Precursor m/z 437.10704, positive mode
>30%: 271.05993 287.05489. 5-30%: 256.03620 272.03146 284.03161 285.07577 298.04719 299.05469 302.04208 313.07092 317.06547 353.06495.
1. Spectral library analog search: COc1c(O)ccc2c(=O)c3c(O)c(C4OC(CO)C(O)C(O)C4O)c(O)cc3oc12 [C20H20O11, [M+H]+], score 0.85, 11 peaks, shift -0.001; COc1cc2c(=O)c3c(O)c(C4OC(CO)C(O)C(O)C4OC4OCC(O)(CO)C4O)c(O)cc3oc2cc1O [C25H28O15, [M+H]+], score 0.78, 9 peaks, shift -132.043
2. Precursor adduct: [M+H]+
3. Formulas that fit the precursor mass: C20H20O11 (-1.8 ppm), C12H18ClF5N8S (+3.2 ppm), C18H20ClF3N2O5 (-3.5 ppm); 157 CHNOPSFCl formulas within 5 ppm
4. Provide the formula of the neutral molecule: C20H20O11
5. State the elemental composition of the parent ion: C20H21O11+
6. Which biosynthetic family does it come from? Shikimates and Phenylpropanoids; Xanthones
7. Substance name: 7-O-Methylmangiferin
8. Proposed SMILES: c12c(O)c(C3OC(CO)C(O)C(O)C3O)c(O)cc1oc1cc(O)c(OC)cc1c2=O
9. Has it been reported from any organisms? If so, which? Polygala sibirica, Polygala tenuifolia
10. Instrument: Orbitrap ID-X
11. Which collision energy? NCE 60%
